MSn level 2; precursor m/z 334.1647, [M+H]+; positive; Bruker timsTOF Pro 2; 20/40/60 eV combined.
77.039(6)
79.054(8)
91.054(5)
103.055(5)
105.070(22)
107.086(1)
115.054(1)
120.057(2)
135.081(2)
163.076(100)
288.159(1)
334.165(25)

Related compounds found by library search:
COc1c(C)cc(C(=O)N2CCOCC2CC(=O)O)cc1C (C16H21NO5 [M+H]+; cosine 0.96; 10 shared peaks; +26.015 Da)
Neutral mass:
333.1576
Candidate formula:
C18H23NO5
Precursor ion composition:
C18H24NO5+
Anyone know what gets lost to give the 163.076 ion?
C8H13NO3
Output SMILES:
COc1c(C)cc(C(=O)N2CC3COCCC3(C(=O)O)C2)cc1C
